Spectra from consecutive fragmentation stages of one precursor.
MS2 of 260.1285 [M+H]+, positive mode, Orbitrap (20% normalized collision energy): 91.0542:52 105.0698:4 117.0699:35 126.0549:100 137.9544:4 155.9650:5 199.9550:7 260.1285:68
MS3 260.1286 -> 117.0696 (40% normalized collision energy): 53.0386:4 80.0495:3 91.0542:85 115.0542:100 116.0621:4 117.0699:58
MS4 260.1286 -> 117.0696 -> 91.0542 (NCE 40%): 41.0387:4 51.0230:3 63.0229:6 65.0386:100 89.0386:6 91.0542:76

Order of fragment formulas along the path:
C15H18NO3+ -(C6H9NO3)-> C9H9+ -(C2H2)-> C7H7+
Question: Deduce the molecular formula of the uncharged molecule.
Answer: C15H17NO3
Question: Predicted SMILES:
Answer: Cc1c(O)c(=O)ccn1C(CO)Cc1ccccc1
